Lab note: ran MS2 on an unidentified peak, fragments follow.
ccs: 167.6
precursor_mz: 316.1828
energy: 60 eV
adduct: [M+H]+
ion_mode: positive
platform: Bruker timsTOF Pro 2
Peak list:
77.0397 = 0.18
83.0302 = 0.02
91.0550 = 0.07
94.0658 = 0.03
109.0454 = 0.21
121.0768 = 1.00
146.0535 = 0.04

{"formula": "C18H22FN3O", "smiles": "CC(CC(=O)NCc1cc2n(n1)CCC2)Cc1cccc(F)c1"}
